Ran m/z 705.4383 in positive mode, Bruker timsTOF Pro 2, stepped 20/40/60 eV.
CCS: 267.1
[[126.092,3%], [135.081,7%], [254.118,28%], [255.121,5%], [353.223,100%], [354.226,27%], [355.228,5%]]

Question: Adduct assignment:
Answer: [2M+H]+
Question: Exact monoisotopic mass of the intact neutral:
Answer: 352.2151
Question: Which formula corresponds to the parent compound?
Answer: C22H28N2O2
Question: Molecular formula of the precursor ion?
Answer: C44H57N4O4+
Question: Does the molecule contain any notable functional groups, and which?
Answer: amide; aniline nitrogen; benzene ring
Question: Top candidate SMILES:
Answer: CCOc1ccccc1CNc1ccc(C(=O)N2CCCCCC2)cc1
Question: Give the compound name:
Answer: 4-(azepane-1-carbonyl)-N-[(2-ethoxyphenyl)methyl]aniline
